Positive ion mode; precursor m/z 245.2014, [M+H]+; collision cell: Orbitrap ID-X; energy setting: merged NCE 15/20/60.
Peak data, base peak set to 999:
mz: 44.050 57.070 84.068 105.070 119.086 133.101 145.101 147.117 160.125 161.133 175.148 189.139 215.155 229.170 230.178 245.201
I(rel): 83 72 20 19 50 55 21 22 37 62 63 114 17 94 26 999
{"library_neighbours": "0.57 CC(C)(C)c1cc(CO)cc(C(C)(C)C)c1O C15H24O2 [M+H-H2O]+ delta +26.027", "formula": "C16H24N2", "name": "xylometazoline", "smiles": "Cc1cc(C(C)(C)C)cc(C)c1CC1=NCCN1"}
